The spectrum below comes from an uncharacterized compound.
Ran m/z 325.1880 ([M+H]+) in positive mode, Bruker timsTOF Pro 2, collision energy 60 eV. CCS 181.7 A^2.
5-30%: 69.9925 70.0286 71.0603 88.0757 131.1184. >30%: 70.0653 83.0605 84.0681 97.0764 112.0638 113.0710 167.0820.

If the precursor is [M+H]+, then M = 325.1880 - 1.0073 = 324.1807 Da.
Accurate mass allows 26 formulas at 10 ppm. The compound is C15H24N4O4 (+3.0 ppm, 6 rings plus double bonds).
Candidate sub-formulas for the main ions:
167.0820 C8H11N2O2+, loss of C7H14N2O2
113.0710 C5H9N2O+, loss of C10H16N2O3
112.0638 C5H8N2O+, loss of C10H17N2O3
97.0764 C5H9N2+, loss of C10H16N2O4
84.0681 C4H8N2+, loss of C11H17N2O4
83.0605 C4H7N2+, loss of C11H18N2O4
70.0653 C4H8N+, loss of C11H17N3O4
Possible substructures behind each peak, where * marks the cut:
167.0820 *C(=O)Nc1cc(C(C)(C)C)on1
113.0710 *C(=O)N1CCN(*)CC1
112.0638 *C(=O)N1CCN(*)CC1
97.0764 *CN1CCN(*)CC1
Annotation: CC(C)(C)c1cc(NC(=O)C(=O)N2CCN(CCO)CC2)no1, C15H24N4O4
